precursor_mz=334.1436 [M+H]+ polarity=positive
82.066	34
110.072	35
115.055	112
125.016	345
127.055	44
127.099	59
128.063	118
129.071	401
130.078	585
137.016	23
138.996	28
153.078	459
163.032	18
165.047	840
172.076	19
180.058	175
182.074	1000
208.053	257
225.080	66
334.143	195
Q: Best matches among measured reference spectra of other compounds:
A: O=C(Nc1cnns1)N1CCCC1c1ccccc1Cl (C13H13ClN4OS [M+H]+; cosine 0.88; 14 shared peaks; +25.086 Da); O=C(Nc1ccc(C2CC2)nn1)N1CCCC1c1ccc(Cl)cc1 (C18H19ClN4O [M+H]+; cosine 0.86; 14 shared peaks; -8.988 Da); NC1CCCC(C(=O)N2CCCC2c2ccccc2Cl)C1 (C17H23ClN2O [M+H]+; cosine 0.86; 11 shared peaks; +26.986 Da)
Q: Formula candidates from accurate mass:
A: C11H17F2N7O3 (+0.7 ppm), C16H20ClN5O (+2.1 ppm), C15H20N5O2P (+2.6 ppm); 53 CHNOPSFCl formulas within 10 ppm
Q: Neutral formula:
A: C16H20ClN5O
Q: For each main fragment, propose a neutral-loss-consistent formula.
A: 182.074 C10H13ClN+; 165.047 C10H10Cl+; 130.078 C10H10+
Q: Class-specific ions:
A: 125.016 = chlorobenzyl
Q: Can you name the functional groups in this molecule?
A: urea; benzene ring; pyrrolidine; aryl chloride
Q: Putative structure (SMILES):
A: CCn1cc(CNC(=O)N2CCCC2c2ccccc2Cl)nn1
Q: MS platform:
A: Bruker timsTOF Pro 2
Q: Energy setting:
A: 20/40/60 eV combined
Q: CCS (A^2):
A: 177.3
